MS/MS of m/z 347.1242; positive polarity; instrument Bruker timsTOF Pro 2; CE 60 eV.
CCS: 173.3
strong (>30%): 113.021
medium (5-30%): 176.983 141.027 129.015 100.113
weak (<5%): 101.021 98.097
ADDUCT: [M+H]+
FORMULA: C15H20F2N2O3S
SMILES: CC(NS(=O)(=O)c1cc(F)ccc1F)C(=O)N1CCCCC1C
NAME: 2,5-difluoro-N-[1-(2-methylpiperidin-1-yl)-1-oxopropan-2-yl]benzene-1-sulfonamide
